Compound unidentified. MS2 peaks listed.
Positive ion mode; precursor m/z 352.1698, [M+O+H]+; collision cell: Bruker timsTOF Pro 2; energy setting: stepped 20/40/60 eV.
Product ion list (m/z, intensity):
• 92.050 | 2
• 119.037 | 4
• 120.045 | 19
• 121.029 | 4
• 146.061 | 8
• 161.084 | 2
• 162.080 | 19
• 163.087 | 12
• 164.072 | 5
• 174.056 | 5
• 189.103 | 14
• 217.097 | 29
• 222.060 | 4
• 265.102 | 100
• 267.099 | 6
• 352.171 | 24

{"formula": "C17H25N3O2S", "smiles": "CSC(C)C(=O)Nc1ccc(C(=O)NCCN2CCCC2)cc1"}
